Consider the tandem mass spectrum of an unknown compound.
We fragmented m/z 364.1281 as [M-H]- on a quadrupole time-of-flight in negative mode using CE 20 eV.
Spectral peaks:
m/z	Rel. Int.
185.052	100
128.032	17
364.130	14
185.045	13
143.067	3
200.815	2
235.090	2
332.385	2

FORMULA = C18H18F3N3O2
SMILES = c1cc(NC(=O)CNC(=O)CN(C)Cc2ccc(F)cc2)cc(F)c1F
